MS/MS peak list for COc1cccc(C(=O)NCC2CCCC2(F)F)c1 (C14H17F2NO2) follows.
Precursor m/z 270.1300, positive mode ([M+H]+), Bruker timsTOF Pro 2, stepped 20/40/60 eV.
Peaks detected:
**S, 30-100%** 135.0447 [C8H7O2+]
**M, 5-30%** 77.0392 92.0261 [C6H4O+] 107.0498 164.0717 [C9H10NO2+] 250.1245 [C14H17FNO2+] 270.1305 [C14H18F2NO2+]
**W, 0-5%** 79.0547 [C6H7+] 99.0606 [C6H8F+] 109.0656 121.0656 152.0711 [C8H10NO2+]
